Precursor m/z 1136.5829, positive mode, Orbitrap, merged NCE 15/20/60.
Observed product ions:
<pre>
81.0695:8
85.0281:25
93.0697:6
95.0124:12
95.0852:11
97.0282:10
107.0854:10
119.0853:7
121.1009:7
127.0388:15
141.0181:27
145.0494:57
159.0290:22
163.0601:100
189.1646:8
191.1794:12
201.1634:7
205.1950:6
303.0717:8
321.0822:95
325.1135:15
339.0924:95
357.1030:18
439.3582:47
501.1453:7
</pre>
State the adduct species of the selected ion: [M+NH4]+. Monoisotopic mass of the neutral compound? 1118.5509. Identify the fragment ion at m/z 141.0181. C6H5O4+. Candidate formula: C54H86O24. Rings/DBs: 12. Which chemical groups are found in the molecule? carboxylic acid, ester, alcohol, glycoside. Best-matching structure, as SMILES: CC1(C)CCC2(C(=O)OC3OC(CO)C(O)C(O)C3O)CCC3(C)C(=CCC4C5(C)CCC(OC6OC(C(=O)O)C(OC7OC(CO)C(O)C(O)C7O)C(OC7OC(CO)C(O)C(O)C7O)C6O)C(C)(C)C5CCC43C)C2C1.
